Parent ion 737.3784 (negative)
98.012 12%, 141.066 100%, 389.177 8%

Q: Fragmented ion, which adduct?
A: [M-H]-
Q: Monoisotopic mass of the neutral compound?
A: 738.3853
Q: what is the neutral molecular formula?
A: C40H50N8O6
Q: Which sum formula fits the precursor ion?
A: C40H49N8O6-
Q: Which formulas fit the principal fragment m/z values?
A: 389.177 C26H21N4-
Q: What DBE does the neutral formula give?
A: 20
Q: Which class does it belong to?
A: Carboxylic acids and derivatives / Amino acids, peptides, and analogues
Q: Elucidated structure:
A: COC(=O)NC(C(=O)N1CCCC1c1ncc(-c2ccc(-c3ccc(-c4cnc(C5CCCN5C(=O)C(NC(=O)OC)C(C)C)[nH]4)cc3)cc2)[nH]1)C(C)C
Q: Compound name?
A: Daclatasvir
Q: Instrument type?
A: Orbitrap ID-X
Q: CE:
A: 60% (normalized)
